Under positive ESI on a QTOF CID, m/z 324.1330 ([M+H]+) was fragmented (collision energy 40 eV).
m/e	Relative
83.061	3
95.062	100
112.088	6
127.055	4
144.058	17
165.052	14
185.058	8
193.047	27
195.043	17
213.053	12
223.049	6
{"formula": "C16H16F3N3O", "name": "N-[(1-methyl-1H-imidazol-2-yl)methyl]-2-[3-(trifluoromethyl)phenyl]cyclopropane-1-carboxamide", "smiles": "c1(CNC(=O)C2CC2c2cccc(C(F)(F)F)c2)nccn1C"}
